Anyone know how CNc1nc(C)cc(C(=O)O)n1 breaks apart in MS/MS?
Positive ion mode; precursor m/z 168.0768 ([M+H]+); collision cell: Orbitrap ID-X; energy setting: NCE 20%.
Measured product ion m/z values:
No.	mass/charge	height	Ion
1	95.0602	218	C5H7N2+
2	97.0758	40
3	122.0711	999	C6H8N3+
4	124.0868	55	C6H10N3+
5	140.0818	39	C6H10N3O+
6	168.0768	334	C7H10N3O2+
